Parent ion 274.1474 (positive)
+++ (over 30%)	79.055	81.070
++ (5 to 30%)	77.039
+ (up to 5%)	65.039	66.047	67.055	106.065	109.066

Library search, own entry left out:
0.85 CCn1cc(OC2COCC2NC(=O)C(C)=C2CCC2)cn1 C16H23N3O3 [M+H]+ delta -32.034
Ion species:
[M+H-H2O]+
Candidate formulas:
C13H25NO4S (+0.9 ppm), C13H23ClFN3O (-2.3 ppm), C14H26FNS2 (+5.6 ppm), C17H17N5 (+7.9 ppm), C13H22FNO5 (+8.5 ppm); 16 CHNOPSFCl formulas within 10 ppm
Provide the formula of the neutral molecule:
C13H25NO4S
Ion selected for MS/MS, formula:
C13H24NO3S+
Annotate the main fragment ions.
109.066 C7H9O+, 81.070 C6H9+, 79.055 C6H7+, 65.039 C5H5+
Enter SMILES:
CC(C)(C)S(=O)(=O)CCNC(=O)C1(O)CCCCC1
MS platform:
Bruker timsTOF Pro 2
Which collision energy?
60 eV
Collision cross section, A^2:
163.2
